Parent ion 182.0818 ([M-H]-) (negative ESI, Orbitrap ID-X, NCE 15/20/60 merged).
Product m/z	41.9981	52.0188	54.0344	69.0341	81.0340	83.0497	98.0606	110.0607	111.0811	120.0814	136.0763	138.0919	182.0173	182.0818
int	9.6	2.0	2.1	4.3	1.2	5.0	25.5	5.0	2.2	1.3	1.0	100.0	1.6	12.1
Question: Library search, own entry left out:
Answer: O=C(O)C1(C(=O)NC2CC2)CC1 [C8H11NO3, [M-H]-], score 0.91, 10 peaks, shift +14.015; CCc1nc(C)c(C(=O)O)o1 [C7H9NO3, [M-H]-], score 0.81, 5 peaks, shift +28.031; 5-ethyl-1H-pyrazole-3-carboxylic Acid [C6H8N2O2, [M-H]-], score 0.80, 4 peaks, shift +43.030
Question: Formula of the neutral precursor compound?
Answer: C9H13NO3
Question: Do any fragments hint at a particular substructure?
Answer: 41.9981 = cyanate
Question: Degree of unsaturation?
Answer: 4
Question: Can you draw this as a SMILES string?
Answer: O=C(O)C1(C(=O)NC2CC2)CCC1
